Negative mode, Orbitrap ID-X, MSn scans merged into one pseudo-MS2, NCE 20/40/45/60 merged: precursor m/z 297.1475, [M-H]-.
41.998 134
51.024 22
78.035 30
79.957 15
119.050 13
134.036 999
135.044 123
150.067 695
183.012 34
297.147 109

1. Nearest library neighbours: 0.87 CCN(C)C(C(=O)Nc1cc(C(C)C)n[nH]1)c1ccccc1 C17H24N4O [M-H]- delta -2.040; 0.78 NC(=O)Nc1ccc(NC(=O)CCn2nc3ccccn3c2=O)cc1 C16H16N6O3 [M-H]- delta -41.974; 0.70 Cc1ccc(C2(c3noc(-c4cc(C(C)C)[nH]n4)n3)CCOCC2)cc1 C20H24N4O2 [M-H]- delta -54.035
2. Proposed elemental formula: C15H18N6O
3. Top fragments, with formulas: 150.067 C7H8N3O-, 135.044 C6H5N3O-, 134.036 C6H4N3O-, 41.998 CNO-
4. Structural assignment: c1(C(=O)Nc2cc(C(C)C)[nH]n2)cnc2c(c1)c(C)nn2C
